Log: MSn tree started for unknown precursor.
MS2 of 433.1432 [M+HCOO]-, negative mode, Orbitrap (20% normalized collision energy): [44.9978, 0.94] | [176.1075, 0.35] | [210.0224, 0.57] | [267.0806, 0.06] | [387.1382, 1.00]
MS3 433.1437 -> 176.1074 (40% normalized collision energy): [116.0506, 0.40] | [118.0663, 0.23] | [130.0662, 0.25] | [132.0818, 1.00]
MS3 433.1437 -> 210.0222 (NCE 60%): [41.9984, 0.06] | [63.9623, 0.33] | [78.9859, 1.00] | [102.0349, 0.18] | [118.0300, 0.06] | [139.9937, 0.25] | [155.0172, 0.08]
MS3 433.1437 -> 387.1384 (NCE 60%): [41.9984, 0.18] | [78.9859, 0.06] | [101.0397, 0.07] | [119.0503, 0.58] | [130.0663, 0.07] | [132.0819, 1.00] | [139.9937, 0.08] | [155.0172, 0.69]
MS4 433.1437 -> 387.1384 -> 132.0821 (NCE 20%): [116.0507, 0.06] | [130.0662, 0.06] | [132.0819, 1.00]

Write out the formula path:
C21H25N2O6S- -(C10H11NO5S)-> C11H14NO-
C21H25N2O6S- -(C12H17NO3)-> C9H8NO3S-
C21H25N2O6S- -(CH2O2)-> C20H23N2O4S- -(C11H13NO4S)-> C9H10N-
Which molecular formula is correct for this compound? C20H24N2O4S. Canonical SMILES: CC1CN(C(=O)NCc2ccc(S(C)(=O)=O)cc2)CC(c2ccccc2)O1.
